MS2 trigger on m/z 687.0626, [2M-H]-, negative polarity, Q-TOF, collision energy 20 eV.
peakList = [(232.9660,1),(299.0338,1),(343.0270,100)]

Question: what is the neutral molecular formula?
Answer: C12H13ClN4O4S
Question: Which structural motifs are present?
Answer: carboxylic acid, sulfonamide, benzene ring, aryl chloride
Question: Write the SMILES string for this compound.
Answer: Cc1c(Cl)cc(S(=O)(=O)Nc2nnn(C)c2C)cc1C(=O)O
